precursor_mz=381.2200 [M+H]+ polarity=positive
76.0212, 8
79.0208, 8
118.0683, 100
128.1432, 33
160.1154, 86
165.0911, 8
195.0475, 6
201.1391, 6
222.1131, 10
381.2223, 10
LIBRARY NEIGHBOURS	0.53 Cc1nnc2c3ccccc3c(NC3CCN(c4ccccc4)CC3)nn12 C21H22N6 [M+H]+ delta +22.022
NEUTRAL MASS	380.2134
FORMULA	C20H32N2O3S
FRAGMENTS	160.1154 C8H18NS+, 128.1432 C8H18N+, 118.0683 C5H12NS+
CLASS	Coumarans
SMILES	CCCCN(CCCC)SN(C)C(=O)Oc1cccc2c1OC(C)(C)C2
NAME	Carbosulfan
INSTRUMENT	Orbitrap ID-X
COLLISION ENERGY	NCE 15
